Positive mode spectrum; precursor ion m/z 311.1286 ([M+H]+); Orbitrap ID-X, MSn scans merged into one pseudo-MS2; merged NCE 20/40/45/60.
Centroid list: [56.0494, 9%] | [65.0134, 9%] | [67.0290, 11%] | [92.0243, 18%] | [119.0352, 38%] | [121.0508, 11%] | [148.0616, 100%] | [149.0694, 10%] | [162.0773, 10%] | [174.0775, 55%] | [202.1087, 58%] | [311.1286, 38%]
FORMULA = C12H18N6O2S
PRECURSOR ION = C12H19N6O2S+
SMILES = CCS(=O)(=O)NC1CCN(c2ncnc3nc[nH]c23)CC1
